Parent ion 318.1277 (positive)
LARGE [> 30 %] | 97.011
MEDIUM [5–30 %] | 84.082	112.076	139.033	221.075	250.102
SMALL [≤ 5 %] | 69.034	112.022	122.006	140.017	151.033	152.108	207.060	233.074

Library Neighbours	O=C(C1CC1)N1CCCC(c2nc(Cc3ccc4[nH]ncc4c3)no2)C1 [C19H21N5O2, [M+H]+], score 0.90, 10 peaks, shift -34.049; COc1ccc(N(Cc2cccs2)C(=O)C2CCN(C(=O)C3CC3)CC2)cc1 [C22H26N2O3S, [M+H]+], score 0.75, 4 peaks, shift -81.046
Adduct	[M+H]+
Formula	C16H19N3O2S
Fragments	250.102 C12H16N3OS+; 233.074 C12H13N2OS+; 221.075 C11H13N2OS+; 139.033 C6H7N2S+; 112.076 C6H10NO+; 97.011 C5H5S+; 84.082 C5H10N+
Name	1-cyclopropanecarbonyl-3-{3-[(thiophen-2-yl)methyl]-1,2,4-oxadiazol-5-yl}piperidine
Smiles	C1(C(=O)N2CCCC(c3nc(Cc4cccs4)no3)C2)CC1
Instrument	Bruker timsTOF Pro 2
Collision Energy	40 eV
Ccs	166.5
